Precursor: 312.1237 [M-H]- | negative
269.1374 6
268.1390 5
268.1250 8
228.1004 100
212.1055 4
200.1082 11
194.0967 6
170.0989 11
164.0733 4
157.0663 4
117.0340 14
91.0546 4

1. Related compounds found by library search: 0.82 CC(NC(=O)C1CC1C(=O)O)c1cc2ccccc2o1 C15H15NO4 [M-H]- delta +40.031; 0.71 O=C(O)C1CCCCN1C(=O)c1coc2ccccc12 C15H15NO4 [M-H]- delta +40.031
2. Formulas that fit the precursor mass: C18H19NO4 (-1.4 ppm), C12H20N5O3P (+1.9 ppm), C16H18F3NO2 (+6.4 ppm); 37 CHNOPSFCl formulas within 10 ppm
3. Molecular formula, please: C18H19NO4
4. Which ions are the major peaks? 200.1082 C13H14NO-; 194.0967 C14H12N-; 170.0989 C12H12N-; 157.0663 C11H9O-; 91.0546 C7H7-
5. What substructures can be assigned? carboxylic acid; amide; benzene ring; pyrrolidine; furan
6. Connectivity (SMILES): O=C(O)c1coc(C(=O)N2CCCC2CCc2ccccc2)c1
7. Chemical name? 5-[2-(2-phenylethyl)pyrrolidine-1-carbonyl]furan-3-carboxylic acid
8. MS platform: Bruker timsTOF Pro 2
9. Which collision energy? 40 eV
10. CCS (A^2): 201.6
